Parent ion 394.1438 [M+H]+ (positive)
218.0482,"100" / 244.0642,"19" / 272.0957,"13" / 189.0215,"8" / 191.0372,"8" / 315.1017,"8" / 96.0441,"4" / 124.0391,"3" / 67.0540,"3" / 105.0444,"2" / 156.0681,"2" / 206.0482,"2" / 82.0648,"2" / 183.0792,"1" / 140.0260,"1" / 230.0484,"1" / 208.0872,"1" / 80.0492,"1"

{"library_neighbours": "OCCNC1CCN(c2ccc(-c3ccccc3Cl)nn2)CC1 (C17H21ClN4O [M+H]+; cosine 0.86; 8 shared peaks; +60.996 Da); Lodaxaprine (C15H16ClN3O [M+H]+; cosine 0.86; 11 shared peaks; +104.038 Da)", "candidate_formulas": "C13H22Cl2FN9 (+1.5 ppm), C12H22F3N3O8 (+1.6 ppm), C13H18F3N7O4 (-1.8 ppm), C21H20ClN5O (+2.3 ppm), C10H19F4N7O5 (-4.7 ppm); 64 CHNOPSFCl formulas within 5 ppm", "formula": "C21H20ClN5O", "groups": "amide; benzene ring; pyridine; piperidine; aryl chloride", "smiles": "O=C(NC1CCN(c2ccc(-c3ccccc3Cl)nn2)CC1)c1ccccn1", "instrument": "Orbitrap ID-X", "collision_energy": "60% (normalized)"}
